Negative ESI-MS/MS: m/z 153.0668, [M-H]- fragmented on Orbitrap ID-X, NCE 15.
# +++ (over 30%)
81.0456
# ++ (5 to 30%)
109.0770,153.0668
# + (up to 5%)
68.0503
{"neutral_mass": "154.0742", "candidate_formulas": "C7H10N2O2 (-1.0 ppm)", "formula": "C7H10N2O2", "smiles": "CCn1nc(C)cc1C(=O)O"}
